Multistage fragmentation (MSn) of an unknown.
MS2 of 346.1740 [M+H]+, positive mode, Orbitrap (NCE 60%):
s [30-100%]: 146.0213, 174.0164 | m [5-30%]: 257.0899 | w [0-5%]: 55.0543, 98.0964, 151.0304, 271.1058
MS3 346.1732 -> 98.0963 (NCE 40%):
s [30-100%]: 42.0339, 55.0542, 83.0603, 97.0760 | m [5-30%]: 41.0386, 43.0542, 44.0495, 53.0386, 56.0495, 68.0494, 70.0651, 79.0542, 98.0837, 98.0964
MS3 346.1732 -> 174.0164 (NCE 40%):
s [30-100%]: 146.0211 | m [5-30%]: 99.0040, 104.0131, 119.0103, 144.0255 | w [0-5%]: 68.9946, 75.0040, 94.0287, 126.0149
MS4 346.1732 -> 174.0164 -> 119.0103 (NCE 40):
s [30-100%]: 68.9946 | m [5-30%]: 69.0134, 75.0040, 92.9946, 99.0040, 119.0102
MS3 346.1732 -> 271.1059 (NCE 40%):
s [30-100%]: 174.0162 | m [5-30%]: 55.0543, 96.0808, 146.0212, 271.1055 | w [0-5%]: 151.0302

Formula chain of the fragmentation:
C16H23F3N3O2+ -(C10H11F3N2O2)-> C6H12N+
C16H23F3N3O2+ -(C9H20N2O)-> C7H3F3NO+ -(C2HNO)-> C5H2F3+
C16H23F3N3O2+ -(C3H9NO)-> C13H14F3N2O+
1. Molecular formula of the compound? C16H22F3N3O2
2. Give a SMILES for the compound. CC1CN(C(=O)c2ccncc2C(F)(F)F)CCN1CC(C)(C)O
